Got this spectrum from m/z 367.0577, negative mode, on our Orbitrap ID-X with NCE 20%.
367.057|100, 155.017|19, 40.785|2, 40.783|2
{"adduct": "[M-H]-", "candidate_formulas": "C18H18ClFO3S (+0.1 ppm), C16H12ClF3N4O (-0.5 ppm), C19H16N2O2S2 (-0.9 ppm), C9H22FN2O6PS2 (+2.4 ppm); 84 CHNOPSFCl formulas within 5 ppm", "formula": "C19H16N2O2S2", "smiles": "Cc1ccc(S(=O)(=O)Nc2cc(-c3ccc(C#N)s3)ccc2C)cc1"}
